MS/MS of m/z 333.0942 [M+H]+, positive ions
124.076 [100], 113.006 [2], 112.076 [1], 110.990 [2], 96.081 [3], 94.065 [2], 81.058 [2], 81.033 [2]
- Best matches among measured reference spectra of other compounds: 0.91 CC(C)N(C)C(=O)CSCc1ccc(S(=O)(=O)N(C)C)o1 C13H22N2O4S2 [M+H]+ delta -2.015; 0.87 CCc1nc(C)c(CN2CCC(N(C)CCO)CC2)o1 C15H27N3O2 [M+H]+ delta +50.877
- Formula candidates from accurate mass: C13H12N6O5 (0.0 ppm), C13H20N2O4S2 (+1.4 ppm), C10H19ClF2N4O2S (-4.8 ppm), C9H20N2O9S (-6.1 ppm), C13H21ClN4S2 (-8.1 ppm); 87 CHNOPSFCl formulas within 10 ppm
- what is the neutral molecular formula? C13H20N2O4S2
- Which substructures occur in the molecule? lactam, sulfonamide, thioether, furan
- Elucidated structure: O=S(=O)(c1ccc(CSC2CCCCNC2=O)o1)N(C)C
- MS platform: Bruker timsTOF Pro 2
- Collision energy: 40 eV
- CCS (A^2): 165.3
